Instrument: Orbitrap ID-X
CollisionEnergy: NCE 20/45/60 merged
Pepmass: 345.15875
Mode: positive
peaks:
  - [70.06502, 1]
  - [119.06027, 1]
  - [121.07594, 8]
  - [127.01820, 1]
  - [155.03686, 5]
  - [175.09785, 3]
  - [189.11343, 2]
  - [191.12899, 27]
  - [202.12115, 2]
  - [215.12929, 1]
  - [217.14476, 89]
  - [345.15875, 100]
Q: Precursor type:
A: [M+H]+
Q: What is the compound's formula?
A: C17H21ClN6
Q: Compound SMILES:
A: Clc1cnccc1N1CCN(c2cc(N3CCCC3)ncn2)CC1
Q: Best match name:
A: 4-[4-(3-CHLOROPYRIDIN-4-YL)PIPERAZIN-1-YL]-6-(PYRROLIDIN-1-YL)PYRIMIDINE
